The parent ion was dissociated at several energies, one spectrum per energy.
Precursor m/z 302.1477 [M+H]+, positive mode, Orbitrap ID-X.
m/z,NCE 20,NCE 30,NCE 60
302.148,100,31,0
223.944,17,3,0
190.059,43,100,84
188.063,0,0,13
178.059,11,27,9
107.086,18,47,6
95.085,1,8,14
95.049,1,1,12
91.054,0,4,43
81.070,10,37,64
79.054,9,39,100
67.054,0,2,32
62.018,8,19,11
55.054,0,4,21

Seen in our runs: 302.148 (C14H19F3N3O+) tops the low-energy scan, 79.054 (C6H7+) tops the high-energy scan.
{"fragments": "190.059 C7H7F3N3+, 178.059 C6H7F3N3+, 107.086 C8H11+, 95.085 C7H11+, 95.049 C6H7O+, 91.054 C7H7+, 81.070 C6H9+, 79.054 C6H7+", "formula": "C14H18F3N3O", "smiles": "Cc1cc(C(F)(F)F)nc(N2CCCC23CCOCC3)n1"}
